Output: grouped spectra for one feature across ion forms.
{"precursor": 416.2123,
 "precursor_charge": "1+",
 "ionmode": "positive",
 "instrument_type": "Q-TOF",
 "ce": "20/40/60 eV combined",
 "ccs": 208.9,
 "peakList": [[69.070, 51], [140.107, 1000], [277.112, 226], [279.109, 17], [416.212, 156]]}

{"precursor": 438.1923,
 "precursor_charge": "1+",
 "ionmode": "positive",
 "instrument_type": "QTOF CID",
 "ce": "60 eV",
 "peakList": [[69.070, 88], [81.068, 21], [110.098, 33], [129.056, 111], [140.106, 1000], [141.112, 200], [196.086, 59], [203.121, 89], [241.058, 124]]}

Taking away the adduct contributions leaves 415.2050 from 416.2123 as [M+H]+, 415.2031 from 438.1923 as [M+Na]+.
Formula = C21H29N5O2S
Fragments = from the [M+H]+ precursor, 277.112 C13H17N4OS+, 140.107 C8H14NO+, 69.070 C5H9+
Smiles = Cc1cccc(-n2c(SCCNC(=O)C3CCCC3)nnc2N2CCOCC2)c1
